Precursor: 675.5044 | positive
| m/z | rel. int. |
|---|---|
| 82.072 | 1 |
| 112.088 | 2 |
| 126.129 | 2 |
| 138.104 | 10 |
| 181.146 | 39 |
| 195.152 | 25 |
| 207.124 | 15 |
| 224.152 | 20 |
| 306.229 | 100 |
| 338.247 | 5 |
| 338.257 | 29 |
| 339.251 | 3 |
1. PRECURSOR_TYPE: [2M+H]+
2. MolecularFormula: C17H31N5O2
3. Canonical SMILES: C(NC(=O)N1CCn2c(C(C)C)nnc2C1C)C(CC)(CC)OC
4. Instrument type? Bruker timsTOF Pro 2
5. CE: 60 eV
6. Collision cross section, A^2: 270.1
